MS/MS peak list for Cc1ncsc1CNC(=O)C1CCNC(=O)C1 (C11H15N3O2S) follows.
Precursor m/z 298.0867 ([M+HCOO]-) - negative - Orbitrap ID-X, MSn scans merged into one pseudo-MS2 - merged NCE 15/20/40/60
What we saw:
41.9984: I = 0.33 (CNO-), 44.9978: I = 0.31, 57.9756: I = 0.12, 59.9913: I = 0.02, 70.9961: I = 0.64, 96.0092: I = 0.03 (C4H2NO2-), 96.0456: I = 0.04 (C5H6NO-), 98.0071: I = 0.32 (C4H4NS-), 100.0227: I = 0.04 (C4H6NS-), 123.0565: I = 0.03 (C6H7N2O-), 141.0670: I = 0.79 (C6H9N2O2-), 153.0670: I = 0.08 (C7H9N2O2-), 225.0703: I = 0.09 (C10H13N2O2S-), 252.0812: I = 1.00 (C11H14N3O2S-)
